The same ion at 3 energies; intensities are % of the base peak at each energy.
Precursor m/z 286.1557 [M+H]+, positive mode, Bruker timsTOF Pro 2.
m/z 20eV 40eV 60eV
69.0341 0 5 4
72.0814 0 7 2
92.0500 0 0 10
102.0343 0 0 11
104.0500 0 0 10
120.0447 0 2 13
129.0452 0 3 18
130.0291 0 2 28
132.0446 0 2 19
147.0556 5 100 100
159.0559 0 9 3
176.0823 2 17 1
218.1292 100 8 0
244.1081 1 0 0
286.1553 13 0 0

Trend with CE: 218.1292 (C12H16N3O+) dominant early, 147.0556 (C8H7N2O+) dominant late.
Q: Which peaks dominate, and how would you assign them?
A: 218.1292 C12H16N3O+, 176.0823 C9H10N3O+, 147.0556 C8H7N2O+, 130.0291 C8H4NO+, 129.0452 C8H5N2+, 92.0500 C6H6N+
Q: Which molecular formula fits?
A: C16H19N3O2
Q: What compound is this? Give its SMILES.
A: [nH]1c(CN(C(=O)C2CC2)C(C)C)nc2ccccc2c1=O
